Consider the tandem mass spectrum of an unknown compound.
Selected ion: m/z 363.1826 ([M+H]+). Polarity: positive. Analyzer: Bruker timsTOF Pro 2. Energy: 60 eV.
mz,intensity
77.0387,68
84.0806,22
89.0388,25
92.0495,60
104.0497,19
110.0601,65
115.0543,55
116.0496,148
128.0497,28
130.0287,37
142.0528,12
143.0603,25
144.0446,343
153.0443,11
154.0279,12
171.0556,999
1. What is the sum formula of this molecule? C21H22N4O2
2. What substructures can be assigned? amide; benzene ring; pyridine; piperidine; pyrazole
3. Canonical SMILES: Cc1ccc(OC2CCN(C(=O)c3c[nH]nc3-c3ccccc3)CC2)nc1
